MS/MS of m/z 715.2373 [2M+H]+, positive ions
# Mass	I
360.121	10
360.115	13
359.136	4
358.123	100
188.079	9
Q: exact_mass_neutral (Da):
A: 357.1147
Q: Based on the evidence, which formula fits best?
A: C18H19N3O3S
Q: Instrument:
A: Bruker timsTOF Pro 2
Q: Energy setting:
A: 40 eV
Q: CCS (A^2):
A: 256.6
